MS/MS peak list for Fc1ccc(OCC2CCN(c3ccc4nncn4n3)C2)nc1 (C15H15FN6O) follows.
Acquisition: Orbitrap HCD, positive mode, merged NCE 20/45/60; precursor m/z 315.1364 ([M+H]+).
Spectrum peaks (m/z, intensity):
(315.136, 100.0)
(202.109, 21.2)
(174.077, 6.0)
(148.062, 26.7)
(121.051, 12.0)
(82.065, 8.3)
(68.049, 2.6)
(55.054, 4.8)
